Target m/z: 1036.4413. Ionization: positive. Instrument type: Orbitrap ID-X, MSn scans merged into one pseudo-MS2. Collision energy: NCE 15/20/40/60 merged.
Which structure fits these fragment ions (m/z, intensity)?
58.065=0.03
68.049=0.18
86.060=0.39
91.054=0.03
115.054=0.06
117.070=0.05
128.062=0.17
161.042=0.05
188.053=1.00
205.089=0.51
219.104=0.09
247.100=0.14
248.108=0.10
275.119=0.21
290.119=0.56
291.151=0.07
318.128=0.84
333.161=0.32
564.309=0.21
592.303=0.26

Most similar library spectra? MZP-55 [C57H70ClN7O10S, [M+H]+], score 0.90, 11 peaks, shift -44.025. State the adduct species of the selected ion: [M+H]+. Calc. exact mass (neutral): 1035.4331. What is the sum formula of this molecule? C55H66ClN7O9S. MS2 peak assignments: 188.053 C11H10NS+; 86.060 C4H8NO+; 68.049 C4H6N+. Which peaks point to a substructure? 91.054 = benzyl/tropylium. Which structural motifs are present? amide, alcohol, aniline nitrogen, benzene ring, pyrrolidine, thiazole, aryl chloride. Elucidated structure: CC(=O)N1c2ccc(-c3ccc(C(=O)NCCOCCOCCOCC(=O)NC(C(=O)N4CC(O)CC4C(=O)NCc4ccc(-c5scnc5C)cc4)C(C)(C)C)cc3)cc2C(Nc2ccc(Cl)cc2)CC1C. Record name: MZP-54.
